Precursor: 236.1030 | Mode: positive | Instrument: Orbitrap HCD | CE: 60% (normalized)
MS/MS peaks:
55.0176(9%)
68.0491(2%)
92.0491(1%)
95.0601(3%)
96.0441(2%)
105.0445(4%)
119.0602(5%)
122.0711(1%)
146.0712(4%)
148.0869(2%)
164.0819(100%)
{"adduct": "[M+H]+", "neutral_mass": "235.0957", "precursor_ion": "C11H14N3O3+", "fragments": "164.0819 C8H10N3O+; 146.0712 C8H8N3+; 55.0176 C3H3O+", "formula": "C11H13N3O3", "rdbe": "7", "groups": "carboxylic acid, pyridine, pyrazole", "smiles": "Cc1cc(=O)n(CCC(=O)O)c2nn(C)cc12"}
